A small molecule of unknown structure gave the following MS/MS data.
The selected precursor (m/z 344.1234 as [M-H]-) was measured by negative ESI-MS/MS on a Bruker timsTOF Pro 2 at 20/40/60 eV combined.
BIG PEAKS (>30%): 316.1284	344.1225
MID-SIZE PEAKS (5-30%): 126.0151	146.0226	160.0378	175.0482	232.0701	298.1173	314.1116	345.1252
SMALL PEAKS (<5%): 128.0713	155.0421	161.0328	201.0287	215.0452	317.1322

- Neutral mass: 345.1300
- Precursor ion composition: C15H17F3N3O3-
- Main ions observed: 316.1284 C14H17F3N3O2-, 314.1116 C14H15F3N3O2-, 298.1173 C14H15F3N3O-
- Deduce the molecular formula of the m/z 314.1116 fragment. C14H15F3N3O2-
- What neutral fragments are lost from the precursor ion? CO (carbon monoxide) to 316.1284; CH2O (formaldehyde) to 314.1116
- Which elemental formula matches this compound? C15H18F3N3O3
- How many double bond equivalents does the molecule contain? 7
- What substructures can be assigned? amide, lactam, alcohol, pyridine, trifluoromethyl
- Can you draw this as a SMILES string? O=C(CN1CCCCC(O)C1=O)NCc1cccc(C(F)(F)F)n1
- Assigned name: 2-(3-hydroxy-2-oxoazepan-1-yl)-N-{[6-(trifluoromethyl)pyridin-2-yl]methyl}acetamide
